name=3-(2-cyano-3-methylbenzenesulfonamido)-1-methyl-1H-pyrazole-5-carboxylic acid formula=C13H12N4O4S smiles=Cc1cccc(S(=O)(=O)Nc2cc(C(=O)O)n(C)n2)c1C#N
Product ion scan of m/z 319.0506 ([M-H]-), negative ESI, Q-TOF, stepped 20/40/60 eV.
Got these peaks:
above 30% of base peak: 131.062; 195.024 [C8H7N2O2S-]; 196.076; 211.099; 275.061 [C12H11N4O2S-]. 5-30%: 77.966 [NO2S-]; 115.043 [C8H5N-]; 116.051 [C8H6N-]; 132.046; 156.057; 179.004; 220.019; 319.050 [C13H11N4O4S-]. below 5%: 81.034; 96.057 [C4H6N3-]; 130.053; 195.068.
